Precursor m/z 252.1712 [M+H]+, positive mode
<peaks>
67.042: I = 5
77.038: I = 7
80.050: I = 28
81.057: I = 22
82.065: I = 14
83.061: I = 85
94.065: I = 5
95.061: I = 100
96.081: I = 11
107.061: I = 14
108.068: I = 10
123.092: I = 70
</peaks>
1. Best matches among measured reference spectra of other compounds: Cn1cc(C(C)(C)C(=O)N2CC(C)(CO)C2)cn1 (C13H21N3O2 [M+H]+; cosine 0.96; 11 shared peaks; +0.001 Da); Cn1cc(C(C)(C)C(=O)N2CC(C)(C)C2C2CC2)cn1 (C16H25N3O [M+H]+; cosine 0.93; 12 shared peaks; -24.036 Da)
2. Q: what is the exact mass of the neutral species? 251.1634
3. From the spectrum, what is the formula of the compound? C13H21N3O2
4. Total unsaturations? 5
5. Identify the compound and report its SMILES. COCC1CCN1C(=O)C(C)(C)c1cnn(C)c1
6. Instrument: Bruker timsTOF Pro 2
7. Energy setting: 60 eV
8. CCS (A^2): 156.6
